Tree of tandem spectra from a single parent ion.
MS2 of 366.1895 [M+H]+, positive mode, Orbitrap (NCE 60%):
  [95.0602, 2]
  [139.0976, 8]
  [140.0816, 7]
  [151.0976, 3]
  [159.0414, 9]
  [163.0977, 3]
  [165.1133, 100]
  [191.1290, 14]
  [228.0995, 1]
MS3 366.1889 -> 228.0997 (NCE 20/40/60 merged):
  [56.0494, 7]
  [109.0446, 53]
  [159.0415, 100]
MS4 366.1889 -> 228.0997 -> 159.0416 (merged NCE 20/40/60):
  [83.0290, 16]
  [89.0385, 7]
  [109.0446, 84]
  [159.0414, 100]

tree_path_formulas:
C18H23F3N5+ -(C6H10N4)-> C12H13F3N+ -(C4H7N)-> C8H6F3+
So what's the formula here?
C18H22F3N5
Give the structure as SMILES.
CN(C)c1ccnc(N2CCN(Cc3ccccc3C(F)(F)F)CC2)n1
What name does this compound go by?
N,N-dimethyl-2-(4-{[2-(trifluoromethyl)phenyl]methyl}piperazin-1-yl)pyrimidin-4-amine
